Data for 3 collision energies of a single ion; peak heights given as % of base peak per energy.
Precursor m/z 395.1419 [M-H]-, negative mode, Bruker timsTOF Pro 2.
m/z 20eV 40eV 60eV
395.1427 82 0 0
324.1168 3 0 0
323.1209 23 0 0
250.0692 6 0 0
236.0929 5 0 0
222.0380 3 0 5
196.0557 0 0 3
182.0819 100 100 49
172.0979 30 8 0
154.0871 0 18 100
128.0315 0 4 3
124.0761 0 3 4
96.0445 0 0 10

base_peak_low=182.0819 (C9H12NO3-); base_peak_high=154.0871 (C8H12NO2-)
{"fragments": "323.1209 C16H17F2N2O3-, 182.0819 C9H12NO3-, 172.0979 C8H14NO3-, 154.0871 C8H12NO2-", "formula": "C19H22F2N2O5", "smiles": "O=C(O)CCN(C(=O)C1CC(=O)N(c2cc(F)cc(F)c2)C1)C1CCOCC1"}
